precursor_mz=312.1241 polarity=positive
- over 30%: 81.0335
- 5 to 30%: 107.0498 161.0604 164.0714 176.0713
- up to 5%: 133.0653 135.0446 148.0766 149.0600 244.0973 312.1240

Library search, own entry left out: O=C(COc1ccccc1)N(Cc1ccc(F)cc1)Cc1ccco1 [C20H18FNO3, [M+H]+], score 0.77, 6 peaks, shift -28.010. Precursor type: [M+H]+. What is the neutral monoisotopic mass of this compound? 311.1158. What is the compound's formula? C18H17NO4. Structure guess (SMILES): c1cccc(OCC(=O)N(Cc2ccco2)Cc2ccco2)c1. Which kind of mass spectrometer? Bruker timsTOF Pro 2. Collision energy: 20 eV.
